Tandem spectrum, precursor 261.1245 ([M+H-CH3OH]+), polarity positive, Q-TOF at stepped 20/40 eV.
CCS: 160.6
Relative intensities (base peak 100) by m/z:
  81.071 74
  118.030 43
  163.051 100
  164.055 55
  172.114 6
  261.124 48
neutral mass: 292.1423
precursor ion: C14H17N2O3+
fragments: 172.114 C12H14N+; 163.051 C8H7N2O2+; 118.030 C7H4NO+; 81.071 C6H9+
formula: C15H20N2O4
rdbe: 7
groups: ester; methoxy; urea; benzene ring
smiles: COC1CCCCC1OC(=O)c1cccc(NC(N)=O)c1
